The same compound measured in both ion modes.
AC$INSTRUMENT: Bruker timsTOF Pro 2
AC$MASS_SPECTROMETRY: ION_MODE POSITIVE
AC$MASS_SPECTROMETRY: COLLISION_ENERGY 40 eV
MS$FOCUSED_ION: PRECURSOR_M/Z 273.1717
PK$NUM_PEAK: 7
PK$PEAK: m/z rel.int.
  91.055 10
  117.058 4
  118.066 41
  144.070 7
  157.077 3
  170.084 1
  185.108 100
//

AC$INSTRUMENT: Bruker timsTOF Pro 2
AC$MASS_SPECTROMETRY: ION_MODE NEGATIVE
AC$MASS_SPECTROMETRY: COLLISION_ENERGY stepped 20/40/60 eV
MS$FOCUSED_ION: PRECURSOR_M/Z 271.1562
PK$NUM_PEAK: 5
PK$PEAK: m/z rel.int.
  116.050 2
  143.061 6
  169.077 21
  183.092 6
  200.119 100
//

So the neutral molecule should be 272.1644 from 273.1717 as [M+H]+, 272.1635 from 271.1562 as [M-H]-.
1. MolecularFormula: C15H20N4O
2. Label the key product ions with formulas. from the [M-H]- precursor, 200.119 C12H14N3-; 183.092 C12H11N2-; 169.077 C11H9N2-; 143.061 C9H7N2-
3. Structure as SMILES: CCNC(=O)NC(CC)c1nc(-c2ccccc2)c[nH]1
